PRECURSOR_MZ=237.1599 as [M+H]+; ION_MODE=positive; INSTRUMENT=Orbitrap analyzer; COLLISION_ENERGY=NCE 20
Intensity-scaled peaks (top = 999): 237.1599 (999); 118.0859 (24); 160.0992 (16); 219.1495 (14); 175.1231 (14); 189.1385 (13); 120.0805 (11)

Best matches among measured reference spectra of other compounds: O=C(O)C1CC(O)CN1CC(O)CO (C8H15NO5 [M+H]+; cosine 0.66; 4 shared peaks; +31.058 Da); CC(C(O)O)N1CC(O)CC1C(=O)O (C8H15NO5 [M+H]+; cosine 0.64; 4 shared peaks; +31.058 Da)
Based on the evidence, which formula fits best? C13H20N2O2
Enter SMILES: OCC(O)CN1CCN(c2ccccc2)CC1
